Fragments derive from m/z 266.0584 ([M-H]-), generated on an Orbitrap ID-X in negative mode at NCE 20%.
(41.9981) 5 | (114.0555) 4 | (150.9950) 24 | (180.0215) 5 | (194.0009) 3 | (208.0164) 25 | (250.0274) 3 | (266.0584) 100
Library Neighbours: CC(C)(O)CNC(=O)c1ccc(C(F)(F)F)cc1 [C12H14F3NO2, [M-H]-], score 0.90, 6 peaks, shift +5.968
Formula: C13H14ClNO3
Fragments: 208.0164 C10H7ClNO2-; 180.0215 C9H7ClNO-; 150.9950 C8H4ClO-; 114.0555 C5H8NO2-; 41.9981 CNO-
Diagnostic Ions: 41.9981 = cyanate
Groups: amide, alcohol, benzene ring, furan, aryl chloride
Smiles: CC(C)(O)CNC(=O)c1ccc(Cl)c2occc12
